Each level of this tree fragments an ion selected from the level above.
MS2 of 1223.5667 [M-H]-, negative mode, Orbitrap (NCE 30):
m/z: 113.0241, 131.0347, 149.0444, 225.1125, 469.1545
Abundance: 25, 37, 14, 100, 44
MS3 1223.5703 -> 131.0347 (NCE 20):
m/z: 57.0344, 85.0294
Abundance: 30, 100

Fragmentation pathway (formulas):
C57H91O28- -(C52H84O24)-> C5H7O4-
formula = C57H92O28
np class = Terpenoids / Triterpenoids / Oleanane triterpenoids
smiles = CC12CC(O)C(OC3OC(CO)C(O)C(O)C3O)C(C)(CO)C1C(O)CC1(C)C2CC=C2C3CC(C)(C)CCC3(C(=O)OC3OCC(O)C(O)C3OC3OC(C)C(OC4OCC(O)C(OC5OCC(O)(CO)C5O)C4O)C(O)C3O)C(O)CC21C
name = Butyroside B
reported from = Diploknema butyracea
